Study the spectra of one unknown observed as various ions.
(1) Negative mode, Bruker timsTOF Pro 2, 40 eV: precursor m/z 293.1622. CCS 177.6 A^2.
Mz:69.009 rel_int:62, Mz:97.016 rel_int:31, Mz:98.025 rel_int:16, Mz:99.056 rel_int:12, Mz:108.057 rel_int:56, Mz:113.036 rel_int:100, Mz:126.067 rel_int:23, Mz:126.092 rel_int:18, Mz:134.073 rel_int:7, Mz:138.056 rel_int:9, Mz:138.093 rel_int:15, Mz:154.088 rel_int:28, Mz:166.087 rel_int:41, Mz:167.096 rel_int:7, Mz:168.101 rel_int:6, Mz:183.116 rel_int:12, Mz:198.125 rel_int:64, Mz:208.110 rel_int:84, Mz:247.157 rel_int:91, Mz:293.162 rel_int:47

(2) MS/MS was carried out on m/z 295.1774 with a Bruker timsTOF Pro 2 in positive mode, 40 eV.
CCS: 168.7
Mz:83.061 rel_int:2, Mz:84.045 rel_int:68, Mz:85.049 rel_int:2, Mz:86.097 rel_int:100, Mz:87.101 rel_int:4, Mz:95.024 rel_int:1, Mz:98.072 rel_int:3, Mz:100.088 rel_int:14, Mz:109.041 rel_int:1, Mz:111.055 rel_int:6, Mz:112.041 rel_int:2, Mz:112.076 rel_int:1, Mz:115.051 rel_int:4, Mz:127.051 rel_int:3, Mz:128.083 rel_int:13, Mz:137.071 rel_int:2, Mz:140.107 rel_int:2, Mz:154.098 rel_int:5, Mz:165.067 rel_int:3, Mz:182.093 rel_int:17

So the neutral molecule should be 294.1695 from 293.1622 as [M-H]-; 294.1701 from 295.1774 as [M+H]+.
FORMULA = C14H22N4O3
FRAGMENTS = from the [M+H]+ precursor, 182.093 C8H12N3O2+, 128.083 C5H10N3O+, 100.088 C4H10N3+, 86.097 C5H12N+, 84.045 C4H6NO+
SMILES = CC(C)CN1CC(C(=O)NCC(C)c2ncon2)CC1=O
